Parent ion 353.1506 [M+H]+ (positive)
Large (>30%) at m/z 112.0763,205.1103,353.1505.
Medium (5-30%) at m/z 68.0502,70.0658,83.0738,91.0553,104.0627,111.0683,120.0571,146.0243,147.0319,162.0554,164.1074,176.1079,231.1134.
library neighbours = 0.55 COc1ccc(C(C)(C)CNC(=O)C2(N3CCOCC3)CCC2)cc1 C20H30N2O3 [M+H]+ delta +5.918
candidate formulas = C15H23F3N2O2S (+0.3 ppm), C17H21FN2O5 (-0.4 ppm), C20H20N2O4 (+2.9 ppm); 73 CHNOPSFCl formulas within 10 ppm
formula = C20H20N2O4
precursor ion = C20H21N2O4+
fragments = 231.1134 C13H15N2O2+; 205.1103 C12H15NO2+; 162.0554 C9H8NO2+; 147.0319 C8H5NO2+; 146.0243 C8H4NO2+; 112.0763 C6H10NO+; 104.0627 C8H8+; 70.0658 C4H8N+
smiles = COc1cc(C#N)ccc1OCC(=O)N1CCC(Oc2ccccc2)C1
instrument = Bruker timsTOF Pro 2
collision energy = stepped 20/40/60 eV
ccs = 190.8
